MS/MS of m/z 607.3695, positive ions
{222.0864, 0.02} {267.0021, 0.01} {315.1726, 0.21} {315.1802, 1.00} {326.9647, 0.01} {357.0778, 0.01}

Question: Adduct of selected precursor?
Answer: [2M+Na]+
Question: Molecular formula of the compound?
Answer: C15H24N4O2
Question: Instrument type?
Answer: Bruker timsTOF Pro 2
Question: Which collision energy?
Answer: 40 eV
Question: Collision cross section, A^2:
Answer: 227.7
